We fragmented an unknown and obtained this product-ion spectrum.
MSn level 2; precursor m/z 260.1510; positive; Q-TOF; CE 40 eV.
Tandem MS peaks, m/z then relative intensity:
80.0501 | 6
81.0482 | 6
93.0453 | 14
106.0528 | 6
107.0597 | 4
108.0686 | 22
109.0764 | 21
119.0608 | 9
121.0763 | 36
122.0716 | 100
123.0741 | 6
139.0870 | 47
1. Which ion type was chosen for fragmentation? [M+H]+
2. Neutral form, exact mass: 259.1433
3. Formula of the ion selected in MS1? C13H18N5O+
4. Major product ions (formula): 139.0870 C7H11N2O+, 122.0716 C6H8N3+, 121.0763 C7H9N2+, 119.0608 C7H7N2+, 109.0764 C6H9N2+, 108.0686 C6H8N2+, 106.0528 C6H6N2+, 93.0453 C5H5N2+
5. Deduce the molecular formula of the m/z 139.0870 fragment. C7H11N2O+
6. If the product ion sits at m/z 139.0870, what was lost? C6H7N3
7. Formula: C13H17N5O
8. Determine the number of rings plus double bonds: 8
9. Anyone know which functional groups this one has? imidazole, pyrimidine
10. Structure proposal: Cc1ccnc(NCC2CCOC2c2ncc[nH]2)n1
